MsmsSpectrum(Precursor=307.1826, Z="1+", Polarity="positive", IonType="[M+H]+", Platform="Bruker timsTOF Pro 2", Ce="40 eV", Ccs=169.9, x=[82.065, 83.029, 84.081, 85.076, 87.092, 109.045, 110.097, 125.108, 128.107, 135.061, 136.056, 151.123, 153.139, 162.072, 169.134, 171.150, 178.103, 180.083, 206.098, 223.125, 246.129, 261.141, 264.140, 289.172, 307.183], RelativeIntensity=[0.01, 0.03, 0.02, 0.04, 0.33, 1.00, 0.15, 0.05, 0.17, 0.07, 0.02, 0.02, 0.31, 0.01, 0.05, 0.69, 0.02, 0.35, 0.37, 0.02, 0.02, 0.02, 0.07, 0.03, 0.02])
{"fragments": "206.098 C12H13FNO+, 180.083 C10H11FNO+, 171.150 C9H19N2O+, 153.139 C9H17N2+, 128.107 C7H14NO+, 110.097 C7H12N+, 109.045 C7H6F+, 87.092 C4H11N2+", "formula": "C17H23FN2O2", "rdbe": "7", "groups": "amide; alcohol; tertiary amine; benzene ring; piperazine; aryl fluoride", "smiles": "O=C(Cc1cccc(F)c1)N1CCN(C2CCCC2O)CC1"}
